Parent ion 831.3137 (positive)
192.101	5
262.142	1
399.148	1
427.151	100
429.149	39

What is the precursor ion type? [2M+Na]+. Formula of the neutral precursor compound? C20H25ClN4O3. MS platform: Bruker timsTOF Pro 2. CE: 60 eV. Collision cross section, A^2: 281.7.
